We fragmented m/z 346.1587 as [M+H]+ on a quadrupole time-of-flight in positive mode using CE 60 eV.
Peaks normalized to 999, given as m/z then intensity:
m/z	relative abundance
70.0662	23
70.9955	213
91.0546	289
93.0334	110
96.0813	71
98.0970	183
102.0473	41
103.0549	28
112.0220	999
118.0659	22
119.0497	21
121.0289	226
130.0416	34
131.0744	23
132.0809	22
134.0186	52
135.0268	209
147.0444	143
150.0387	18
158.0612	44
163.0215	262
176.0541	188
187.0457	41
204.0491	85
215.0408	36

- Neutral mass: 345.1511
- Deduce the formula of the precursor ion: C18H24N3O2S+
- Which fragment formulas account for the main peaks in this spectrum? 176.0541 C10H10NS+, 121.0289 C7H5O2+, 112.0220 C5H6NS+, 98.0970 C6H12N+, 91.0546 C7H7+
- Annotation, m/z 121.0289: C7H5O2+
- Identify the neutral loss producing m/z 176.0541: C8H14N2O2
- Deduce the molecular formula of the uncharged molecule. C18H23N3O2S
- Unsaturation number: 9
- What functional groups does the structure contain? amide; tertiary amine; benzene ring; piperidine; thiazole
- Report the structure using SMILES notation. Cc1nc(COc2cccc(C(=O)NC3CCN(C)CC3)c2)cs1
- State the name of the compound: 3-[(2-methyl-1,3-thiazol-4-yl)methoxy]-N-(1-methylpiperidin-4-yl)benzamide
